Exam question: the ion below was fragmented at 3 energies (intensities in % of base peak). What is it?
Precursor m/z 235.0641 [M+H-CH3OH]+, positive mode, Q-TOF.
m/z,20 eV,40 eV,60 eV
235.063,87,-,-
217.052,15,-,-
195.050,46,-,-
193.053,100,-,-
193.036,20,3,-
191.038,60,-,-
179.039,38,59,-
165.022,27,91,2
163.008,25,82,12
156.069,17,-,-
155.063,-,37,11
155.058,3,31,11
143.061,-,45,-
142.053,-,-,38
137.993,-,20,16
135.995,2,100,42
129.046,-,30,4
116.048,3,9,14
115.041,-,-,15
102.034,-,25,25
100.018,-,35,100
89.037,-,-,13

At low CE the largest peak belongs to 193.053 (C10H10ClN2+); by high CE, 100.018 (C7H2N+) is largest.
FRAGMENTS	217.052 C12H10ClN2+; 193.053 C10H10ClN2+; 191.038 C10H8ClN2+; 179.039 C9H8ClN2+; 165.022 C8H6ClN2+; 163.008 C8H4ClN2+; 156.069 C10H8N2+; 143.061 C9H7N2+
FORMULA	C13H15ClN2O2
SMILES	COCC1CN(c2ccc(C#N)c(Cl)c2)CCO1
NAME	2-chloro-4-[2-(methoxymethyl)morpholin-4-yl]benzonitrile
